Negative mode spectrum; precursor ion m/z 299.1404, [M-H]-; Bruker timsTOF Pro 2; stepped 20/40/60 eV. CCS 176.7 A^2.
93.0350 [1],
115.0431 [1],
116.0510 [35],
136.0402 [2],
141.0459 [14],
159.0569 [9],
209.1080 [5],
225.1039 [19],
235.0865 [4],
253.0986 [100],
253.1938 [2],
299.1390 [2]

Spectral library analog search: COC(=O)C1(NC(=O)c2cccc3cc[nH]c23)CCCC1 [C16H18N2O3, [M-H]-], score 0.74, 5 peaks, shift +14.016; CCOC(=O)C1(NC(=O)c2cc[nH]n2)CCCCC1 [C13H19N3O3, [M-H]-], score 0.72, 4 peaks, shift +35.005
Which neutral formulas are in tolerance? C17H20N2O3 (+0.9 ppm), C14H21FN2O4 (-2.9 ppm), C11H21N6O2P (+4.4 ppm), C16H25ClO3 (-5.2 ppm), C17H23ClF2 (+6.8 ppm); 33 CHNOPSFCl formulas within 10 ppm
What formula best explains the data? C17H20N2O3
Major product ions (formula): 253.0986 C15H13N2O2-, 225.1039 C14H13N2O-, 116.0510 C8H6N-
Groups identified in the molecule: ester; amide; benzene ring; indole
Structure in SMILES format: CCOC(=O)C1(NC(=O)c2cc3ccccc3[nH]2)CCCC1
